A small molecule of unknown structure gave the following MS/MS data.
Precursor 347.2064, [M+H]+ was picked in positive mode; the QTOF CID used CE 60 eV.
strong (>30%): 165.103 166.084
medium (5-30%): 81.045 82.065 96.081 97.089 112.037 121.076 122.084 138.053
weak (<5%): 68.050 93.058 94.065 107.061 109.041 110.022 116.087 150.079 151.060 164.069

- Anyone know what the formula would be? C16H25F3N4O
- Give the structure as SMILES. C1CC(C(F)(F)F)N(C)CC1NC(=O)c1cc(C(C)(C)C)nn1C
